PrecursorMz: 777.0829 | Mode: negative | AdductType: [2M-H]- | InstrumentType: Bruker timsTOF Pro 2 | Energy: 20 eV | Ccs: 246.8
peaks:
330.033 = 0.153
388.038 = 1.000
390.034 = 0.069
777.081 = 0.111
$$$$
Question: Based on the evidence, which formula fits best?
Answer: C14H16ClN3O6S
